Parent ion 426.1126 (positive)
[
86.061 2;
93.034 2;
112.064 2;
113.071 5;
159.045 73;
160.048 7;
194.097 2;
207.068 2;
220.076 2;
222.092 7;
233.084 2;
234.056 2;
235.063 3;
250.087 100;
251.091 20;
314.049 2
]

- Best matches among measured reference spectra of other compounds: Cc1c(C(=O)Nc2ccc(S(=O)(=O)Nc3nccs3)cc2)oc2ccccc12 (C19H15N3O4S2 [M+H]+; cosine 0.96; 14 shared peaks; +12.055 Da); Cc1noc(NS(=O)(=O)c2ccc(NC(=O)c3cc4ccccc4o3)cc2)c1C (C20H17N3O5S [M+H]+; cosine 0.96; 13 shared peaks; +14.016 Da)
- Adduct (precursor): [M+H]+
- Neutral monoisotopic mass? 425.1045
- What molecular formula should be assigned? C21H19N3O5S
- What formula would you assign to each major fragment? 250.087 C16H12NO2+, 222.092 C15H12NO+, 159.045 C10H7O2+, 113.071 C5H9N2O+
- Best-matching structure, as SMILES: Cc1noc(NS(=O)(=O)c2ccc(NC(=O)c3oc4ccccc4c3C)cc2)c1C
- Instrument: Bruker timsTOF Pro 2
- Collision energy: 40 eV
- Collision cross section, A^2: 196.9
